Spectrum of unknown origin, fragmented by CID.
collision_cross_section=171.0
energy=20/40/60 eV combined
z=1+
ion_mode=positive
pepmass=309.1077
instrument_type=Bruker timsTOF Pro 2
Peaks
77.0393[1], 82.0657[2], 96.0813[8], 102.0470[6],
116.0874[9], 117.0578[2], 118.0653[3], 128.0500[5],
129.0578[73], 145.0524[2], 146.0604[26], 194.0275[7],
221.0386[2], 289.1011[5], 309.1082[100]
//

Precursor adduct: [M+H]+
Proposed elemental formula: C15H17FN2O2S
Assigned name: 6-[(3-fluoro-3-methylpiperidin-1-yl)sulfonyl]quinoline
Putative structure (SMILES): CC1(F)CCCN(S(=O)(=O)c2ccc3ncccc3c2)C1
